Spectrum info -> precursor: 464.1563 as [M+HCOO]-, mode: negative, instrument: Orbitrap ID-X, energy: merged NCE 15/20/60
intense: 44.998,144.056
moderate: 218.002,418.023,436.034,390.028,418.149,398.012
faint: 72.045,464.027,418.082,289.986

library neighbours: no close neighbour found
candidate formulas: C15H23F6N5S (+0.6 ppm), C20H29ClF2NO2P (-2.8 ppm), C20H20F3N5O2 (+2.8 ppm); 72 CHNOPSFCl formulas within 5 ppm
formula: C20H20F3N5O2
precursor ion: C21H21F3N5O4-
smiles: CC(NCc1nc2ccc(Oc3cc(F)c(F)c(F)c3)nc2n1C1CCC1)C(N)=O
